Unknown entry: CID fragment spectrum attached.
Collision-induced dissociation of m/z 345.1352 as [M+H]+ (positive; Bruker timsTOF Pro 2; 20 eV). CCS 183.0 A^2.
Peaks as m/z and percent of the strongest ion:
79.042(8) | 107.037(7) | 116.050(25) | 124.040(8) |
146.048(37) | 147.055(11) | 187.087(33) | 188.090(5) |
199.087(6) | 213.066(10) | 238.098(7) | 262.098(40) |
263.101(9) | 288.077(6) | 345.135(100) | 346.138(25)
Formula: C20H16N4O2
Smiles: C=CCN(Cc1cccc(C#N)c1)C(=O)c1cc(-c2ccncc2)on1
